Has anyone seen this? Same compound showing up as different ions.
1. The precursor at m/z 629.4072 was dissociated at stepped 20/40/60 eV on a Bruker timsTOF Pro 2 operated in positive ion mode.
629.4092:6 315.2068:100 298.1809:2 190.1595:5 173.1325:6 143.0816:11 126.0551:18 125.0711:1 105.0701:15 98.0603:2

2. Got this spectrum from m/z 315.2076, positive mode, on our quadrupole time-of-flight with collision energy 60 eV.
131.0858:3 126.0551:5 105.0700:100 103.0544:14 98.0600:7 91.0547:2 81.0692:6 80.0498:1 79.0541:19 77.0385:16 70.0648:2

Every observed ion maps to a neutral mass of 314.2000 from 629.4072 as [2M+H]+, 314.2003 from 315.2076 as [M+H]+.
formula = C19H26N2O2
fragments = from the [2M+H]+ precursor, 315.2068 C19H27N2O2+, 173.1325 C13H17+, 143.0816 C6H11N2O2+, 126.0551 C6H8NO2+, 105.0701 C8H9+
smiles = Cc1cccc(C2(CNC(=O)C3CCNC(=O)C3)CCCC2)c1
